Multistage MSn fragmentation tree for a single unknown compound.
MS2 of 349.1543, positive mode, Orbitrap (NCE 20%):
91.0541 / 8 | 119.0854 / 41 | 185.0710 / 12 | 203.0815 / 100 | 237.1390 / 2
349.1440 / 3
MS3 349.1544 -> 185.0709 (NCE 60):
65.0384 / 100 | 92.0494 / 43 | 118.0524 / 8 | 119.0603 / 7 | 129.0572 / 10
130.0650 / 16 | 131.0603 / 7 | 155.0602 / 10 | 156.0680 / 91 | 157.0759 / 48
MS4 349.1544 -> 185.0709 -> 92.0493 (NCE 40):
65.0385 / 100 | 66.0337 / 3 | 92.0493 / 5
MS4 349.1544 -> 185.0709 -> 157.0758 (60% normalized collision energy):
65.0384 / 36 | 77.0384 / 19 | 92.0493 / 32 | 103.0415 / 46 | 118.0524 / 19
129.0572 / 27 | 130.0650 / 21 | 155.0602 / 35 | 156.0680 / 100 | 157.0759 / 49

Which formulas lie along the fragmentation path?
C21H21N2O3+ -(C10H12O2)-> C11H9N2O+ -(C5H3NO)-> C6H6N+
C21H21N2O3+ -(C10H12O2)-> C11H9N2O+ -(CO)-> C10H9N2+
Q: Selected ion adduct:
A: [M+H]+
Q: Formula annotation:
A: C21H20N2O3
Q: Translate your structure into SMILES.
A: CCC(C(=O)Nc1ccccc1NC(=O)c1ccco1)c1ccccc1
Q: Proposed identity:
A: N-{2-[(2-phenylbutanoyl)amino]phenyl}-2-furamide
